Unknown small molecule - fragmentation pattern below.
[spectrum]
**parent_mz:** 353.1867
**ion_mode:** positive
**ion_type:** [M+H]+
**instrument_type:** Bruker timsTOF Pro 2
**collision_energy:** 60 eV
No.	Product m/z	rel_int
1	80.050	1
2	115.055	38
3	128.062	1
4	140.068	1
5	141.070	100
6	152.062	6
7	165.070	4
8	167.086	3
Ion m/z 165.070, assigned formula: C13H9+
Formula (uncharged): C21H24N2O3
Rings/DBs: 11
Give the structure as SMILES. COCc1cc(C2CN(CC(O)Cc3ccc4ccccc4c3)C2)no1
